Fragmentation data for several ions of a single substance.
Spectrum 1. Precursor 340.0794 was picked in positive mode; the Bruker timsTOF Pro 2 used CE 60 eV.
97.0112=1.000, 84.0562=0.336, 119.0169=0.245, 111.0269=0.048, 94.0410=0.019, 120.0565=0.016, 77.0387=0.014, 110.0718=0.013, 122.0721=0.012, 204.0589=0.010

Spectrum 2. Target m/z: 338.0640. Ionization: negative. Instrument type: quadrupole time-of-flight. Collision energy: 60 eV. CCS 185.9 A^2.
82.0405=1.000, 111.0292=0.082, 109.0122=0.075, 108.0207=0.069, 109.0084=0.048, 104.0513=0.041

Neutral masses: 339.0721 from 340.0794 as [M+H]+, 339.0713 from 338.0640 as [M-H]-.
formula	C14H17N3O3S2
fragments	from the [M-H]- precursor, 109.0122 C6H5S-; 108.0207 C4H2N3O-; 104.0513 C7H6N-; 82.0405 C3H4N3-
smiles	O=C(CCc1cccs1)Nc1ccnn1C1CCS(=O)(=O)C1
